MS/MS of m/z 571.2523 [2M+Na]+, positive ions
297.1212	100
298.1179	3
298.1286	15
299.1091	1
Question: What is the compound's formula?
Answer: C15H18N2O3
Question: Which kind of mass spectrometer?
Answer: Bruker timsTOF Pro 2
Question: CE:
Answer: 40 eV
Question: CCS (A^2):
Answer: 235.4
